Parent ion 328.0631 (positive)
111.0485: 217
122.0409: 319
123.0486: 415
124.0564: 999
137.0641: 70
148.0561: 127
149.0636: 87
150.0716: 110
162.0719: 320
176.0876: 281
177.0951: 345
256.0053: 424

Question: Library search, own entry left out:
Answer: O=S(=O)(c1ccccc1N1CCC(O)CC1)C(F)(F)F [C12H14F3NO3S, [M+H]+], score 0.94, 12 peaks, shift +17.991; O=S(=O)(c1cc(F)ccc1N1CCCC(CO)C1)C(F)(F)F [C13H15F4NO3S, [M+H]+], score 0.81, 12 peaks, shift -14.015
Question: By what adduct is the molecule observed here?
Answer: [M+H]+
Question: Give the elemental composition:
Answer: C12H13F4NO3S
Question: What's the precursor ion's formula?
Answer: C12H14F4NO3S+
Question: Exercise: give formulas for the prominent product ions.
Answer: 256.0053 C8H6F4NO2S+; 177.0951 C11H12FN+; 162.0719 C10H9FN+; 150.0716 C9H9FN+; 148.0561 C9H7FN+
Question: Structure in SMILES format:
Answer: O=S(=O)(c1cc(F)ccc1N1CCC(O)CC1)C(F)(F)F
Question: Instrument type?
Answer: Bruker timsTOF Pro 2
Question: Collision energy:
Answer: 40 eV
Question: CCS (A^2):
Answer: 157.3
